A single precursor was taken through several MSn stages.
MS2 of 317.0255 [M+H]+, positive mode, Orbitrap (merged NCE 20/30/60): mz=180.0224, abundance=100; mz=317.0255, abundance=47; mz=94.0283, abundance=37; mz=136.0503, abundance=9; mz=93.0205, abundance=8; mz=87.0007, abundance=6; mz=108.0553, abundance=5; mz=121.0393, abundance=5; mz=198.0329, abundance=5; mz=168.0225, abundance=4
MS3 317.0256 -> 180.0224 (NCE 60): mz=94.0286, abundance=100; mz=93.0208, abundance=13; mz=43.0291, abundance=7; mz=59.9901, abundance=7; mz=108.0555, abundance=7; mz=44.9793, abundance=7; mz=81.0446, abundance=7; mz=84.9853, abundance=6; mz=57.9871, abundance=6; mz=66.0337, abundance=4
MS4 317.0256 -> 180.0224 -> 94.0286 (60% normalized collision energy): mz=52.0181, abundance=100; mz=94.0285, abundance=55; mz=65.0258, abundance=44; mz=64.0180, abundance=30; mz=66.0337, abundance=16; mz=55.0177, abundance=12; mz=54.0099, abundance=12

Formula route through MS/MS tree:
C14H10ClN4OS+ -(C7H4ClN)-> C7H6N3OS+
Formula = C14H9ClN4OS
Smiles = Clc1ccccc1C1=Nn2c(nnc2-c2ccco2)SC1
